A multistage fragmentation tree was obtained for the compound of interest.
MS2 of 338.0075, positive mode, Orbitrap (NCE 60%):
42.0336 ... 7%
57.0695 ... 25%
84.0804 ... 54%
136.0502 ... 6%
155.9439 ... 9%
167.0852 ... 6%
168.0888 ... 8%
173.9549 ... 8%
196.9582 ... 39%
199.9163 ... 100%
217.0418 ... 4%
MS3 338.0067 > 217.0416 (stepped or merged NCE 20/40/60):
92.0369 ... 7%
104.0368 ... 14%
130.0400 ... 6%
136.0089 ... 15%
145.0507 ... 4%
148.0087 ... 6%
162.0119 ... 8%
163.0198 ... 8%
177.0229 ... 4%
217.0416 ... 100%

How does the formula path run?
C12H13BrN5S+ -(C3H6Br)-> C9H7N5S+
{"adduct": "[M+H]+", "formula": "C12H12BrN5S", "smiles": "CC(C)Cc1nnc2sc(-c3cncc(Br)c3)nn12"}
